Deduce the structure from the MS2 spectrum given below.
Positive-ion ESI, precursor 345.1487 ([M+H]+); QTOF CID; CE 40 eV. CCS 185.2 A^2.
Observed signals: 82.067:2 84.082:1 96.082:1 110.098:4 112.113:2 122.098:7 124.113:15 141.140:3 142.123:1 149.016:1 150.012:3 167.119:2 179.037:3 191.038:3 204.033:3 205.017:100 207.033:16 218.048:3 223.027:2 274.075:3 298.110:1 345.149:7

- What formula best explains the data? C18H21ClN4O
- Top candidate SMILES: Clc1ccccc1-c1cc(C(=O)NCC2CCN(C3CC3)C2)n[nH]1
- So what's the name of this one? 5-(2-chlorophenyl)-N-[(1-cyclopropylpyrrolidin-3-yl)methyl]-1H-pyrazole-3-carboxamide
